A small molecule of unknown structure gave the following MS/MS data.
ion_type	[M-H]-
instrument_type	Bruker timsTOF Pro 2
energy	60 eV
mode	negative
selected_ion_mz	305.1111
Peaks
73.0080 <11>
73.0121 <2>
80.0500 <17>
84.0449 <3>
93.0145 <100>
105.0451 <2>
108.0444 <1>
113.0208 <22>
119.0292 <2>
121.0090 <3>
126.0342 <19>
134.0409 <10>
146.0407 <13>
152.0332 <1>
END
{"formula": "C16H16F2N2O2", "smiles": "c1(F)ccc(C2CN(C(=O)c3cc[nH]c3C)CCO2)c(F)c1"}
